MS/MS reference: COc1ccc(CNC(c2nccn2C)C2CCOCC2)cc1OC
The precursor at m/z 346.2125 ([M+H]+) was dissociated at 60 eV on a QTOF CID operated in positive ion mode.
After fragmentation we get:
[MZ=83.061|INT=21 C4H7N2+;MZ=95.061|INT=15 C5H7N2+;MZ=107.050|INT=62 C7H7O+;MZ=133.077|INT=18 C8H9N2+;MZ=135.045|INT=19 C8H7O2+;MZ=147.093|INT=23 C9H11N2+;MZ=149.108|INT=52 C9H13N2+;MZ=151.076|INT=100 C9H11O2+]
